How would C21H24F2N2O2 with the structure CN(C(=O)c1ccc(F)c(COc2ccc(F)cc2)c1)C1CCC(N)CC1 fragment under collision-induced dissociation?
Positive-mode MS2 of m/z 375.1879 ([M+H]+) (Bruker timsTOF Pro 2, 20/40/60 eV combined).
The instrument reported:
Mz = [108.0373,136.0324,166.0673,167.0746,247.0570,247.1373,358.1620,375.1881]
ab = [231,398,167,157,338,162,566,1000]
assignment = ["C7H5F+","C8H5FO+","","C9H10FNO+","C14H9F2O2+","","C21H22F2NO2+","C21H25F2N2O2+"]
